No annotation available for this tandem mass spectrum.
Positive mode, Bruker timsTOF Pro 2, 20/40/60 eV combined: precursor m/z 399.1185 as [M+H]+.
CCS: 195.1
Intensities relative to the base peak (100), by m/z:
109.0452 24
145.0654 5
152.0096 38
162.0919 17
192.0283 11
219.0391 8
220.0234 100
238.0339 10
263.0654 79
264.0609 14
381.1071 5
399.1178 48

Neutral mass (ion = [M+H]+): 399.1185 - 1.0073 = 398.1112 Da.
Elemental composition C21H19FN2O3S (+3.0 ppm, RDBE 13), picked from 187 formulas within 10 ppm.
Which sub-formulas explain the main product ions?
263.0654 C13H12FN2OS+, loss of C8H8O2
220.0234 C11H7FNOS+, loss of C10H13NO2
219.0391 C11H8FN2S+, loss of C10H12O3
192.0283 C10H7FNS+, loss of C11H13NO3
109.0452 C7H6F+, loss of C14H14N2O3S; fluorobenzyl
Output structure O=C(c1csc(Cc2ccccc2F)n1)N1CCOC(c2cccc(O)c2)C1, formula C21H19FN2O3S.
